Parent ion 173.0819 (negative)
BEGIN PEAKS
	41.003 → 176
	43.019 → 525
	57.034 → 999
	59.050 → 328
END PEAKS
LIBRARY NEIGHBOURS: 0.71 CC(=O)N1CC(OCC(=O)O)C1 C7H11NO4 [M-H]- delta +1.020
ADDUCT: [M-H]-
CANDIDATE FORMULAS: C8H14O4 (-0.2 ppm)
FORMULA: C8H14O4
PRECURSOR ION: C8H13O4-
FRAGMENTS: 59.050 C3H7O-; 57.034 C3H5O-; 43.019 C2H3O-; 41.003 C2HO-
RDBE: 2
SMILES: CC(C)OC1(C(=O)O)CCOC1
INSTRUMENT: Orbitrap ID-X
COLLISION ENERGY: NCE 60
